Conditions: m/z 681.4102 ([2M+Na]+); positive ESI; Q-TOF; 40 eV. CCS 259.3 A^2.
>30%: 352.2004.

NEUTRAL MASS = 329.2103
FORMULA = C19H27N3O2
FRAGMENTS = 352.2004 C19H27N3NaO2+
